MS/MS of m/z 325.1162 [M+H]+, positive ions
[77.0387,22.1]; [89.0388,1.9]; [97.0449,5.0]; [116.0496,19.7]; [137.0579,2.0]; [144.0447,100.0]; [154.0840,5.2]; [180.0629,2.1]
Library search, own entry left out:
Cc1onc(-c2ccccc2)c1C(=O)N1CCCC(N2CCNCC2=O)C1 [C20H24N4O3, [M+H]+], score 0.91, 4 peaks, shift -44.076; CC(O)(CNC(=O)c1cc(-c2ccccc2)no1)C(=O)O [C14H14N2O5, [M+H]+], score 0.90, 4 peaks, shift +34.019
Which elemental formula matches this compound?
C16H15F3N2O2
Any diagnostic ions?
77.0387 = phenyl
Structure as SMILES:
O=C(c1cc(-c2ccccc2)no1)N1CCCC(C(F)(F)F)C1
Which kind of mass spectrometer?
Bruker timsTOF Pro 2
CE:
40 eV
Collision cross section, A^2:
172.0
